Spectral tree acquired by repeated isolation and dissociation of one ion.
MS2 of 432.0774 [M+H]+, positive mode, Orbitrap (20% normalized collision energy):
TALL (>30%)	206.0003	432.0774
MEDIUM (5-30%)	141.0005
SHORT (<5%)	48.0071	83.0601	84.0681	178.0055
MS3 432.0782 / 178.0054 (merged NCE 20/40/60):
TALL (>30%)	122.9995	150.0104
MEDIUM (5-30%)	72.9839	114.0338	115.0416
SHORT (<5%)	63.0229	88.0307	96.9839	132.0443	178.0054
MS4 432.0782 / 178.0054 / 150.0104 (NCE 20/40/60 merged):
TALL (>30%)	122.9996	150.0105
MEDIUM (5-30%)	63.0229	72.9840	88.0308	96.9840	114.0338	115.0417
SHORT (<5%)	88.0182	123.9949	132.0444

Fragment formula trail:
C20H19ClN3O4S+, minus C11H14N2O3S gives C9H5ClNO+, minus CO gives C8H5ClN+
- Neutral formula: C20H18ClN3O4S
- Structure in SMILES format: O=C(c1cc(=O)[nH]c2ccc(Cl)cc12)N1CCN(S(=O)(=O)c2ccccc2)CC1
